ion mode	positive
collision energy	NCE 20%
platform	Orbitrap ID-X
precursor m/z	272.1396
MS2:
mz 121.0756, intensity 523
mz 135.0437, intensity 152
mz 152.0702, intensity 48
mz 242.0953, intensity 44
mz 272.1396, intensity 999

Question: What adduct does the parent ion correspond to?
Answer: [M+H]+
Question: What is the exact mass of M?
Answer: 271.1321
Question: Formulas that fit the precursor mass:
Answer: C7H19ClFN7O (-0.1 ppm), C15H17N3O2 (+0.9 ppm), C8H17N9S (-1.6 ppm), C9H23Cl2N5 (-2.7 ppm), C7H21N5O4S (+3.3 ppm); 9 CHNOPSFCl formulas within 5 ppm
Question: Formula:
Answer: C15H17N3O2
Question: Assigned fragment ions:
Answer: 152.0702 C8H10NO2+; 135.0437 C8H7O2+; 121.0756 C7H9N2+
Question: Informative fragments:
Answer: 135.0437 = methylenedioxybenzyl or methoxybenzoyl
Question: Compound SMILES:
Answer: COc1cccc(C(=O)NC2CCc3nc[nH]c3C2)c1
